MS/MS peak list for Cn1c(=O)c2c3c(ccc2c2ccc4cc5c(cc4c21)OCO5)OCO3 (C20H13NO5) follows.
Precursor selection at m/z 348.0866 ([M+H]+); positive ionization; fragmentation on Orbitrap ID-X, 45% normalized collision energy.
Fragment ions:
tall, >30%: 305.0685 / 333.0632 / 348.0861 | medium, 5-30%: 290.0811 / 320.0911
